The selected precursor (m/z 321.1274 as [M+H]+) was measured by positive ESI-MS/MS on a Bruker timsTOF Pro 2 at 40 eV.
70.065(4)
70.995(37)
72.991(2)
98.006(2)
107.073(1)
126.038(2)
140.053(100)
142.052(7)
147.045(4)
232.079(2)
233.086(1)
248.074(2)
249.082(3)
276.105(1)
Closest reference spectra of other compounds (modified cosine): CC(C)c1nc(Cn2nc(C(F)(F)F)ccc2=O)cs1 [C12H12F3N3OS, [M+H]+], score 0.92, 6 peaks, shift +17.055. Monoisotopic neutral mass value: 320.1195. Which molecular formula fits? C16H20N2O3S. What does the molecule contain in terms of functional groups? amide, benzene ring, thiazole. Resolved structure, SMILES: CC(Oc1ccc(OCc2csc(C(C)C)n2)cc1)C(N)=O.
